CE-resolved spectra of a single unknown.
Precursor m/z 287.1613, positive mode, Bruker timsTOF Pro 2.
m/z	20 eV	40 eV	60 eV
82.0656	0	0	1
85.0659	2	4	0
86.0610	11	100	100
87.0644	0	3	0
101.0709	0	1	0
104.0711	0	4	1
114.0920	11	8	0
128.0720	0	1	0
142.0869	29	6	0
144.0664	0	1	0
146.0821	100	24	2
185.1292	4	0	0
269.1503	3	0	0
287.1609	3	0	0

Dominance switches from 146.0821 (C6H12NO3+) to 86.0610 (C4H8NO+) across the collision energy range.
{"adduct": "[M+H]+", "fragments": "146.0821 C6H12NO3+, 142.0869 C7H12NO2+, 114.0920 C6H12NO+, 86.0610 C4H8NO+", "formula": "C13H22N2O5", "smiles": "CC(C)(C)C(=O)NCC(=O)N1CCOCC1CC(=O)O"}
